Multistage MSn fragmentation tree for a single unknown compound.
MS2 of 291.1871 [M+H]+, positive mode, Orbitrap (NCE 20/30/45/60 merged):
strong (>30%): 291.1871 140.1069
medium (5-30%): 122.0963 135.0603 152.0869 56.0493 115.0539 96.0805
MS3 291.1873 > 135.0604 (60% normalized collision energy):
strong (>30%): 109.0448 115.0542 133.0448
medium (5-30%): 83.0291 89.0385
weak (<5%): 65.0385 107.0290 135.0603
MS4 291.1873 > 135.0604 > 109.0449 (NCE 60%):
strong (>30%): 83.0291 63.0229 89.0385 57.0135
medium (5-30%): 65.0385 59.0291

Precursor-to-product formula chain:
C17H24FN2O+ -(C8H16N2O)-> C9H8F+ -(C2H2)-> C7H6F+
MolecularFormula: C17H23FN2O
Structure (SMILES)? O=C(CCC1CCNCC1)NC1CC1c1cccc(F)c1
Give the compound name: N-[2-(3-fluorophenyl)cyclopropyl]-3-(piperidin-4-yl)propanamide
